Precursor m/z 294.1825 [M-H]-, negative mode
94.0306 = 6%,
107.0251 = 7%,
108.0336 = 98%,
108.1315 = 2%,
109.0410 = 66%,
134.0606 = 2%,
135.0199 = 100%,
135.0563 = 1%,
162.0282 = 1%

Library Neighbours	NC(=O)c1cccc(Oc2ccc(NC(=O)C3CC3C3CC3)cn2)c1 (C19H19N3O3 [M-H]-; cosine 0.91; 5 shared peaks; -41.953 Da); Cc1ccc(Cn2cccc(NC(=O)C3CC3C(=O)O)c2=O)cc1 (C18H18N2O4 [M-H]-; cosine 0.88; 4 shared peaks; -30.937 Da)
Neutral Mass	295.1896
Candidate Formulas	C15H25N3O3 (+0.6 ppm), C10H26ClN7O (+3.5 ppm), C8H22FN9O2 (+5.9 ppm), C15H25F4N (-8.6 ppm), C11H21N9O (+9.7 ppm); 14 CHNOPSFCl formulas within 10 ppm
Formula	C15H25N3O3
Groups	alcohol, urea, pyridine
Smiles	CC(C)Oc1ncccc1NC(=O)N(CCCO)C(C)C
Instrument	Bruker timsTOF Pro 2
Collision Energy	60 eV
Ccs	173.1
